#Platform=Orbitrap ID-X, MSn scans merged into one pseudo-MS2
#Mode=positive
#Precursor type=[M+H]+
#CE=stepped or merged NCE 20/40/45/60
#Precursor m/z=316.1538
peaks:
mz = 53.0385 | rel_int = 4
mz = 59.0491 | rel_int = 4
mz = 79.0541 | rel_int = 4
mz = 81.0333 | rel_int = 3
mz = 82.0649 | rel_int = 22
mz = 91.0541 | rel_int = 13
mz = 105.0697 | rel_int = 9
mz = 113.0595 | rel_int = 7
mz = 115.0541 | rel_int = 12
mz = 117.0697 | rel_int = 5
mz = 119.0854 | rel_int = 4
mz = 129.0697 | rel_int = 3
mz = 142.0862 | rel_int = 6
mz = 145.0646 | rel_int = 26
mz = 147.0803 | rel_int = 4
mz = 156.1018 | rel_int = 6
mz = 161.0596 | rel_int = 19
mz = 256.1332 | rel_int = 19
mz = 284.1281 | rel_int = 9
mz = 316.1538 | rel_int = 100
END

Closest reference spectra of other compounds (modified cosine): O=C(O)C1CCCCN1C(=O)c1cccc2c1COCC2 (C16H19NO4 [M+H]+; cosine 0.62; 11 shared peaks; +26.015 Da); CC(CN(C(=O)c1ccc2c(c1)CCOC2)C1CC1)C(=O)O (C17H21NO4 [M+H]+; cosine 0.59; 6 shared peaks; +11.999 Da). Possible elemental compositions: C10H25N3O6S (+0.4 ppm), C18H21NO4 (-1.7 ppm), C11H18FN7O3 (+3.2 ppm), C11H21N7O2S (-3.9 ppm), C11H26FN3O2S2 (+4.7 ppm); 18 CHNOPSFCl formulas within 5 ppm. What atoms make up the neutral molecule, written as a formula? C18H21NO4. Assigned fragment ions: 256.1332 C16H18NO2+; 161.0596 C10H9O2+; 145.0646 C10H9O+; 115.0541 C9H7+; 82.0649 C5H8N+. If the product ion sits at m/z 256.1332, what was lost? C2H4O2. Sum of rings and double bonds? 9. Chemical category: Coumarins and derivatives. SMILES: COC(=O)C1CCN(Cc2cc(=O)oc3cc(C)ccc23)CC1.
